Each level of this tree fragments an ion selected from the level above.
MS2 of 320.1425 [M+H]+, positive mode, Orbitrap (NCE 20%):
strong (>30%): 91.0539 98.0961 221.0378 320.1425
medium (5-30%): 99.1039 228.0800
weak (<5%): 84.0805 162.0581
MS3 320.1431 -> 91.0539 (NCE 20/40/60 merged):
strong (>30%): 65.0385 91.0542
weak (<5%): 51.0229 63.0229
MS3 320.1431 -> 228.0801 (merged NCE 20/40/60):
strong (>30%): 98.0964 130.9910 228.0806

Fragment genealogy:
C16H22N3O2S+ -(C9H15N3O2S)-> C7H7+
C16H22N3O2S+ -(C7H8)-> C9H14N3O2S+
- Which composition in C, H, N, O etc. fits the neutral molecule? C16H21N3O2S
- Assigned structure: CC1CCCN(S(=O)(=O)c2cnn(Cc3ccccc3)c2)C1
